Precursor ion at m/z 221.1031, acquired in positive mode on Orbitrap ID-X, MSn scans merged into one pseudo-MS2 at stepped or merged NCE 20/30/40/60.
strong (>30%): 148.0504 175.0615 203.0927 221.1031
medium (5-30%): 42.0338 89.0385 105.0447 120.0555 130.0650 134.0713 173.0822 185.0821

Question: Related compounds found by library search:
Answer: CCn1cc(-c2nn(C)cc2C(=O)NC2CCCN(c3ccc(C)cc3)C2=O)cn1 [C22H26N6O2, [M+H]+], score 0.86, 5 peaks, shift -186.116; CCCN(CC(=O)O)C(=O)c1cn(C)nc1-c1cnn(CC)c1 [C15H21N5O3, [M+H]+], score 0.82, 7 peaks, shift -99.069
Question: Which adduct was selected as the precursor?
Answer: [M+H]+
Question: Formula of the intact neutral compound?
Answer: C10H12N4O2
Question: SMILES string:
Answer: Cn1cc(C(=O)O)c(-c2cnn(CC)c2)n1
